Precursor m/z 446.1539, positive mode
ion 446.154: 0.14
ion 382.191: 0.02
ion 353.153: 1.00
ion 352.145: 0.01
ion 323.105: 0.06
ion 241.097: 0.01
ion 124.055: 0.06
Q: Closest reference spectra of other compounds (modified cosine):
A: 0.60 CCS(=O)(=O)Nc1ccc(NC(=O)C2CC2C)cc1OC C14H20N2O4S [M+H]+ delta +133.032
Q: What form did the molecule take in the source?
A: [M+H]+
Q: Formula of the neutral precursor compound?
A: C22H24FN3O4S
Q: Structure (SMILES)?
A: CCS(=O)(=O)N1CCCc2cc(NC(=O)C3CC(=O)N(c4ccc(F)cc4)C3)ccc21
Q: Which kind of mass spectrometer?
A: Orbitrap ID-X
Q: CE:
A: 15% (normalized)
